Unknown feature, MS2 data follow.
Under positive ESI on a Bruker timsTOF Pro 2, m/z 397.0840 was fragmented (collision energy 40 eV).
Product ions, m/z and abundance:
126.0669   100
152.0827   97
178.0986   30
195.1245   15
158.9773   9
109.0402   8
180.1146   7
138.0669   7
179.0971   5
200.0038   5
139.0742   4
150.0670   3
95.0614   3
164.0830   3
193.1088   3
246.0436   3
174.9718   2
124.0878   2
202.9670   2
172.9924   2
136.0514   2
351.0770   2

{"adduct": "[M+H]+", "formula": "C17H18Cl2N4O3", "name": "2-(2,3-dichlorophenyl)-2-[4-(4-methoxypyrimidin-2-yl)piperazin-1-yl]acetic acid", "smiles": "COc1ccnc(N2CCN(C(C(=O)O)c3cccc(Cl)c3Cl)CC2)n1"}
